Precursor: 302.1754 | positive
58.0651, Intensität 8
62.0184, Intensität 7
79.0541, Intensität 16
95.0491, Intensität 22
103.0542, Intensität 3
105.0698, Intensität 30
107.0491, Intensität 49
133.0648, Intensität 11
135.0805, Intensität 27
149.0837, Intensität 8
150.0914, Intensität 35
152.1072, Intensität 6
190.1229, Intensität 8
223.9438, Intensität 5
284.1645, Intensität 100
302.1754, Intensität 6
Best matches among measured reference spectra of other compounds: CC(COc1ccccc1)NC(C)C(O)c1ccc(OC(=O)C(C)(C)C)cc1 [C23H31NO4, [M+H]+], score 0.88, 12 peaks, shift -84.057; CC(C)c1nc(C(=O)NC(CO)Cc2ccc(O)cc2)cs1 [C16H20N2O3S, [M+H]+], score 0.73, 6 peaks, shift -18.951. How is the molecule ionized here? [M+H]+. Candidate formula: C18H23NO3. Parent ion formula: C18H24NO3+. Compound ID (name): isoxsuprine. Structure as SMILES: c1ccc(OCC(C)NC(C)C(O)c2ccc(O)cc2)cc1. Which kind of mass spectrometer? Orbitrap ID-X, MSn scans merged into one pseudo-MS2. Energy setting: merged NCE 15/20/30/40/60.
